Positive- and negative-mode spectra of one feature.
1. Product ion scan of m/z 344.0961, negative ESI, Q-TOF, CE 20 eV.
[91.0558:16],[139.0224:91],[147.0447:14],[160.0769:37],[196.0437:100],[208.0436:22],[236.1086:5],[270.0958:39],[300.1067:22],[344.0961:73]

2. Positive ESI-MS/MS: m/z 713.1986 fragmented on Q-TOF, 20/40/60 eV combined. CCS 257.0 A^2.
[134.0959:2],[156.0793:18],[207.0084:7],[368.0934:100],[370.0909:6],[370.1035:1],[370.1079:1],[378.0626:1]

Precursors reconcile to 345.1034 from 344.0961 as [M-H]-, 345.1047 from 713.1986 as [2M+Na]+.
Q: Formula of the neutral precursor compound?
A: C18H19NO4S
Q: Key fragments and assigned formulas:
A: from the [2M+Na]+ precursor, 368.0934 C18H19NNaO4S+, 156.0793 C9H11NNa+
Q: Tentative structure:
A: CN(C(=O)c1cc2c(s1)CCOC2)C(Cc1ccccc1)C(=O)O
Q: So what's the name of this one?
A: 2-(N-methyl-1-{4H,6H,7H-thieno[3,2-c]pyran-2-yl}formamido)-3-phenylpropanoic acid
